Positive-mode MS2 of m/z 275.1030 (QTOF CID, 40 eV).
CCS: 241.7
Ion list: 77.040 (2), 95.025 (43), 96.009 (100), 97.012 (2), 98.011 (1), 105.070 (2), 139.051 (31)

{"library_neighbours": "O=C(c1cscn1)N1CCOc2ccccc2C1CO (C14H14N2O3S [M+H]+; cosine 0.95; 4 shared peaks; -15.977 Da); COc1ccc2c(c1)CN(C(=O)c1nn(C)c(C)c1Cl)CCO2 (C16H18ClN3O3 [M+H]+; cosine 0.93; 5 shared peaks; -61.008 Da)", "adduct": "[M+H]+", "candidate_formulas": "C14H14N2O4 (+1.3 ppm), C8H20Cl2N4O2 (-2.2 ppm), C12H19FN2S2 (-6.0 ppm), C13H17F2O2P (+8.4 ppm); 33 CHNOPSFCl formulas within 10 ppm", "formula": "C14H14N2O4", "precursor_ion": "C14H15N2O4+", "smiles": "O=C(c1cocn1)N1CCOc2ccccc2C1CO"}
